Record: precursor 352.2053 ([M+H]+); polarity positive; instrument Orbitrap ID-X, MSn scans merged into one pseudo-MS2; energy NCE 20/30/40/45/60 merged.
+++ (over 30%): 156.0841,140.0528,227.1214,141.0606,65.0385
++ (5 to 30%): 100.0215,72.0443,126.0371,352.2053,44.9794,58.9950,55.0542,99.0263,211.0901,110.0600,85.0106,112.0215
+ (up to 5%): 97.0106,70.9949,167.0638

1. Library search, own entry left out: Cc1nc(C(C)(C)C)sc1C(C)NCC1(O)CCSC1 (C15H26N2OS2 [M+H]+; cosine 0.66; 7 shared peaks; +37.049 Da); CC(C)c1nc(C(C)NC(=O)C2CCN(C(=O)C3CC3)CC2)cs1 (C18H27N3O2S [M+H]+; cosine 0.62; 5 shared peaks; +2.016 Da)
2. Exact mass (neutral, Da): 351.1980
3. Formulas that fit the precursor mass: C18H29N3O2S (-0.1 ppm), C15H27F2N3O4 (+3.0 ppm), C19H30NO3P (+4.8 ppm); 17 CHNOPSFCl formulas within 5 ppm
4. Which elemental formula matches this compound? C18H29N3O2S
5. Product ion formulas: 227.1214 C11H19N2OS+; 156.0841 C8H14NS+; 141.0606 C7H11NS+; 140.0528 C7H10NS+; 65.0385 C5H5+
6. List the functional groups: urea, morpholine, thiazole
7. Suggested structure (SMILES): CC(C)(C)c1csc(C2CN(C(=O)NC3CCCCC3)CCO2)n1
